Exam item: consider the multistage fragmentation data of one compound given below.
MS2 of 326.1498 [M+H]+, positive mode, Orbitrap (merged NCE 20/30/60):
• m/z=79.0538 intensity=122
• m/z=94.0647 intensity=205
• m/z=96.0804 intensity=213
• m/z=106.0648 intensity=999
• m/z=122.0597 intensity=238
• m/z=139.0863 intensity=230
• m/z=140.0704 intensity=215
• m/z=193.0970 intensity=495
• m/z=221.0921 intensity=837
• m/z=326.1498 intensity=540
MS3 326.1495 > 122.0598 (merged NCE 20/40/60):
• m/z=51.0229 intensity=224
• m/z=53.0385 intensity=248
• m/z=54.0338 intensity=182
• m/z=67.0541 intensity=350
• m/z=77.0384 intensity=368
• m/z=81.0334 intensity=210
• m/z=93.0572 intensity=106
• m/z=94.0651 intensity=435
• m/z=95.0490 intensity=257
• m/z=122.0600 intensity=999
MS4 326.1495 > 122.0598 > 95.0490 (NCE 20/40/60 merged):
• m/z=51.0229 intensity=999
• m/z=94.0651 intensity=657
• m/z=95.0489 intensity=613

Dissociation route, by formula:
C18H20N3O3+ -(C11H12N2O2)-> C7H8NO+ -(CHN)-> C6H7O+
Formula	C18H19N3O3
Smiles	O=C(Nc1onc2c1CCCC2)C1CC(=O)N(c2ccccc2)C1
Name	5-oxo-1-phenyl-N-(4,5,6,7-tetrahydro-2,1-benzoxazol-3-yl)pyrrolidine-3-carboxamide
